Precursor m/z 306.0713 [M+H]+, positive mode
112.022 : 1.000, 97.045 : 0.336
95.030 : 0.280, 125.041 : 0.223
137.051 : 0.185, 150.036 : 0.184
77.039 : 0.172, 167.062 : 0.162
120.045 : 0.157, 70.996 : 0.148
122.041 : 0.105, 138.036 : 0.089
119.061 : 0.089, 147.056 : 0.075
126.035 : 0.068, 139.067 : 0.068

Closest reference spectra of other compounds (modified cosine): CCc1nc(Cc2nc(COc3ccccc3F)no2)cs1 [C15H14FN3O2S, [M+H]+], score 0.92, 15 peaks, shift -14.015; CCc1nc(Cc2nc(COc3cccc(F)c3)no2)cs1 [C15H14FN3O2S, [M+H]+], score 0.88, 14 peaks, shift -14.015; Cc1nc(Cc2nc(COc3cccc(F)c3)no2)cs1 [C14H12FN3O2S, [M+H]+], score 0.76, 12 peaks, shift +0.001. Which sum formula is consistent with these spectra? C14H12FN3O2S. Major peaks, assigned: 125.041 C7H6FO+; 112.022 C5H6NS+; 97.045 C6H6F+; 95.030 C6H4F+; 77.039 C6H5+. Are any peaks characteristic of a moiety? 77.039 = phenyl. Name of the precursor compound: 3-[(2-fluorophenoxy)methyl]-5-[(2-methyl-1,3-thiazol-4-yl)methyl]-1,2,4-oxadiazole. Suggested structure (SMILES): Cc1nc(Cc2nc(COc3ccccc3F)no2)cs1. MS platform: Bruker timsTOF Pro 2. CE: 40 eV. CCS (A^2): 164.8.
